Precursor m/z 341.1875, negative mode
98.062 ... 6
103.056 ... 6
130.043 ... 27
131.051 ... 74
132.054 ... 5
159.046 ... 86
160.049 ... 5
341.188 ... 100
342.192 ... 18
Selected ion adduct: [M-H]-. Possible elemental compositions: C20H26N2O3 (+1.3 ppm), C15H32FO5P (-6.9 ppm), C16H32ClFO4 (-7.4 ppm), C14H31ClN2O5 (+7.7 ppm); 38 CHNOPSFCl formulas within 10 ppm. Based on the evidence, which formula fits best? C20H26N2O3. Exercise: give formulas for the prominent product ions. 159.046 C10H7O2-; 131.051 C9H7O-; 130.043 C9H6O-. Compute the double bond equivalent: 9. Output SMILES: O=C(C1CCc2cccc(O)c21)N1CCC(N2CCCCC2=O)CC1. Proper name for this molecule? 1'-(7-hydroxy-2,3-dihydro-1H-indene-1-carbonyl)-[1,4'-bipiperidin]-2-one. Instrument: Bruker timsTOF Pro 2. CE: 20/40/60 eV combined. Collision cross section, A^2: 185.2.
